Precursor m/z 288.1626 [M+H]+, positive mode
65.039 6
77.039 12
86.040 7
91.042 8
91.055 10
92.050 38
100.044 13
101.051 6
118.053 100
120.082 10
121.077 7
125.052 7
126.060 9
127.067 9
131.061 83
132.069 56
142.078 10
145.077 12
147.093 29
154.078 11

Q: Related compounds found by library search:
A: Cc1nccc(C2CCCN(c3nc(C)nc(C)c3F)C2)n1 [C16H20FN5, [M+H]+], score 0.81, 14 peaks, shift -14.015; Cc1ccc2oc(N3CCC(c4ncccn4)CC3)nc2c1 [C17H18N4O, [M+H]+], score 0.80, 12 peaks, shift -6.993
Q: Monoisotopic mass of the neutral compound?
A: 287.1546
Q: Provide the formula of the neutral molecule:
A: C15H18FN5
Q: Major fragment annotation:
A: 154.078 C7H9FN3+, 147.093 C9H11N2+, 145.077 C9H9N2+, 142.078 C6H9FN3+, 131.061 C8H7N2+, 127.067 C6H8FN2+, 120.082 C8H10N+, 92.050 C6H6N+
Q: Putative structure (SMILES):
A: Cc1nc(C)c(F)c(N2CCC(c3ccncn3)CC2)n1
Q: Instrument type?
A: Bruker timsTOF Pro 2
Q: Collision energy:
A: 60 eV
Q: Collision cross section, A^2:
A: 168.6
